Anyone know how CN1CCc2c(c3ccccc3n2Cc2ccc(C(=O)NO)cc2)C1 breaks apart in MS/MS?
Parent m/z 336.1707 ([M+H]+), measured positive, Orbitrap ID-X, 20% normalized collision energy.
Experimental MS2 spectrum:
ProductMz, rel. int., Annotation
44.049, 0.07, C2H6N+
293.129, 1.00, C18H17N2O2+
